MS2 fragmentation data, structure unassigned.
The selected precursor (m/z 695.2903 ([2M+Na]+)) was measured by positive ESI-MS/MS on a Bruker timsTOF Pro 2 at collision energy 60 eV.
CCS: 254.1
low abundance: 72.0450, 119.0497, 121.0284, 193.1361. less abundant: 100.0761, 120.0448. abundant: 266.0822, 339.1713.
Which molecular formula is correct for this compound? C17H24N2O3S
Structural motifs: amide; thioether; piperazine; furan
Proposed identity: 2-cyclopentyl-1-{4-[5-(methylsulfanyl)furan-2-carbonyl]piperazin-1-yl}ethan-1-one
Proposed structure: CSc1ccc(C(=O)N2CCN(C(=O)CC3CCCC3)CC2)o1
